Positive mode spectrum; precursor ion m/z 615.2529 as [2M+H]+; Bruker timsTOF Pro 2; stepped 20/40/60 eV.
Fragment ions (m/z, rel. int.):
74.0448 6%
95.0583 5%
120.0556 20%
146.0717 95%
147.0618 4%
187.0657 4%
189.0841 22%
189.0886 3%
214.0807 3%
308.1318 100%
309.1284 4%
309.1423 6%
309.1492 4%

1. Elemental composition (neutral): C17H14FN5
2. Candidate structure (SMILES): CC(Nc1ccc2ccc(F)cc2n1)c1nnc2ccccn12
